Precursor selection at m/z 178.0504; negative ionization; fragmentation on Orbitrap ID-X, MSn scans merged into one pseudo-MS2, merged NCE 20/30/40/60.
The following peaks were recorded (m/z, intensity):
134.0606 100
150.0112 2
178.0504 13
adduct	[M-H]-
formula	C9H9NO3
name	3-(methylcarbamoyl)benzoic Acid
smiles	CNC(=O)c1cccc(C(=O)O)c1
